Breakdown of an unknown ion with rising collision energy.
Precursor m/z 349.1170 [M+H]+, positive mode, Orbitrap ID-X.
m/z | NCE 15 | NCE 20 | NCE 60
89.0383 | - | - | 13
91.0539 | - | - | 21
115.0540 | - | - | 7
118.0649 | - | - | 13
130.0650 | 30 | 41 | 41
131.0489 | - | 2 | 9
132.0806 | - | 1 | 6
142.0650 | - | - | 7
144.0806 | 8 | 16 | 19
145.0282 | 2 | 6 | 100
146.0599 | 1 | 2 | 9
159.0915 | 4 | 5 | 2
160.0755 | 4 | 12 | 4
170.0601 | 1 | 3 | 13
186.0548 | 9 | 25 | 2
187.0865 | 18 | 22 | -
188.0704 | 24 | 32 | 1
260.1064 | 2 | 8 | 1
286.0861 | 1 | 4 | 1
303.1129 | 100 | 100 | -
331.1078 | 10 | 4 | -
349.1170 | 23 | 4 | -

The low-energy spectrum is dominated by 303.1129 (C19H15N2O2+), the high-energy spectrum by 145.0282 (C9H5O2+).
{"fragments": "331.1078 C20H15N2O3+, 303.1129 C19H15N2O2+, 188.0704 C11H10NO2+, 187.0865 C11H11N2O+, 186.0548 C11H8NO2+, 170.0601 C11H8NO+, 160.0755 C10H10NO+, 145.0282 C9H5O2+", "formula": "C20H16N2O4", "class": "Organic acids and derivatives > Carboxylic acids and derivatives > Amino acids, peptides, and analogues", "smiles": "O=C(NC(Cc1c[nH]c2ccccc12)C(=O)O)c1cc2ccccc2o1"}
